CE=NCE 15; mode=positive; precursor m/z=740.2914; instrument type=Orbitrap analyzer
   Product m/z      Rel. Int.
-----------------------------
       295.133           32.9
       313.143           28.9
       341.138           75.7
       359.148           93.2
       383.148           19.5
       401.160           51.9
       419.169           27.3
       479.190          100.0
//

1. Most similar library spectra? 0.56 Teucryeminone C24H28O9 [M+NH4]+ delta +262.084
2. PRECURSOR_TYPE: [M+NH4]+
3. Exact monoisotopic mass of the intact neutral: 722.2575
4. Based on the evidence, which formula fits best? C38H42O14
5. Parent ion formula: C38H46NO14+
6. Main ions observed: 479.190 C24H31O10+
7. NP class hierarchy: Terpenoids; Diterpenoids
8. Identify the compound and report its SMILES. C=C1C(OC(=O)c2ccccc2)C(O)C(=O)C(C)(C)C2OC2C(C)C(=O)C2(OC(C)=O)C(C1OC(=O)c1ccccc1)C(OC(C)=O)C(C)(O)C2O
9. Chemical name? Kansuinine B
